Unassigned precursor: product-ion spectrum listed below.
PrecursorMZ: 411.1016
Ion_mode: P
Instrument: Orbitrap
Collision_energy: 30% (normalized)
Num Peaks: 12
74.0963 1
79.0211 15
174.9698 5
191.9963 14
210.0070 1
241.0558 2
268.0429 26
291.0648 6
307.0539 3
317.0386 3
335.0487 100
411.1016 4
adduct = [M+H]+
neutral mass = 410.0936
precursor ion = C21H19N2O5S+
fragments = 335.0487 C18H11N2O3S+; 268.0429 C15H10NO2S+
formula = C21H18N2O5S
rdbe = 14
groups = ester, methoxy, benzene ring, pyridine
name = 2-methoxyethyl 2-amino-5-oxo-4-(3-pyridinyl)-4H,5H-thiochromeno[4,3-b]pyran-3-carboxylate
smiles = O=c1sc2ccccc2c2c1C(c1cccnc1)C(C(=O)OCCOC)=C(N)O2
